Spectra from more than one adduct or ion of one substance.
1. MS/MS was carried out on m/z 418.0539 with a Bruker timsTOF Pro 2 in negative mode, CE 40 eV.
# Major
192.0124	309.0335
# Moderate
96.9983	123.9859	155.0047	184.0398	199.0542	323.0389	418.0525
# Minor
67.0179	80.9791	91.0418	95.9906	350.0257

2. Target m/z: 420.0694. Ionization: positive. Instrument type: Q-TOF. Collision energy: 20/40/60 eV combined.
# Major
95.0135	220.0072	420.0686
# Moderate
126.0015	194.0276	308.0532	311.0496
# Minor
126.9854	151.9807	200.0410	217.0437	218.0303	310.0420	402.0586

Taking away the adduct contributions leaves 419.0612 from 418.0539 as [M-H]-, 419.0621 from 420.0694 as [M+H]+.
Best-fit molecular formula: C18H17N3O5S2
Exercise: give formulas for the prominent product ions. from the [M-H]- precursor, 309.0335 C16H9N2O3S-, 199.0542 C8H11N2O2S-, 192.0124 C9H6NO2S-, 155.0047 C6H5NO2S-, 123.9859 C5H2NOS-
Structural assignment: c1ccc(S(=O)(=O)N(C)C)cc1NC(=O)c1ccc(NC(=O)c2ccco2)s1
Exam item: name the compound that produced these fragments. N-(5-{[3-(dimethylsulfamoyl)phenyl]carbamoyl}thiophen-2-yl)furan-2-carboxamide
